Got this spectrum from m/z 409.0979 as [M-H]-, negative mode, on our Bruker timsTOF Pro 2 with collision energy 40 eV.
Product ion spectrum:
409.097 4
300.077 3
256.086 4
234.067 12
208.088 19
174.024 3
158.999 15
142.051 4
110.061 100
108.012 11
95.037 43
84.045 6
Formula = C20H18N4O4S
Smiles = CN(C)S(=O)(=O)c1ccc(C(=O)Nc2nc3ccccc3n2-c2ccccc2)o1
Name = 5-(dimethylsulfamoyl)-N-(1-phenyl-1H-1,3-benzodiazol-2-yl)furan-2-carboxamide
